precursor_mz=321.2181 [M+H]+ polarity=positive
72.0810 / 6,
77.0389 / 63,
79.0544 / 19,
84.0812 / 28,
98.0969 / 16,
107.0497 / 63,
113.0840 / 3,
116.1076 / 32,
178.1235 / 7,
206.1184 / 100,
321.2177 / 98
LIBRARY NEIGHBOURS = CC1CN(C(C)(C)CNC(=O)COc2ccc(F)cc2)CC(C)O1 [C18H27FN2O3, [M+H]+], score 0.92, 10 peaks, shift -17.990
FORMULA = C18H28N2O3
SMILES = O(CC(=O)NCC(C)(C)N1CC(C)OC(C)C1)c1ccccc1
INSTRUMENT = Bruker timsTOF Pro 2
COLLISION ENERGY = stepped 20/40/60 eV
CCS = 182.1
